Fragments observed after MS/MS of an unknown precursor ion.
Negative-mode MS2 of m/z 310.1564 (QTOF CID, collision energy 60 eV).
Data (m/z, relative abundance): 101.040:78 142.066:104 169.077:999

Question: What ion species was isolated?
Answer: [M-H]-
Question: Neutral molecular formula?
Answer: C18H21N3O2
Question: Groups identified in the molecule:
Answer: alcohol, urea, benzene ring, pyridine, pyrrolidine
Question: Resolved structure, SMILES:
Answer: O=C(Nc1ccnc(-c2ccccc2)c1)N1CCCC1CCO
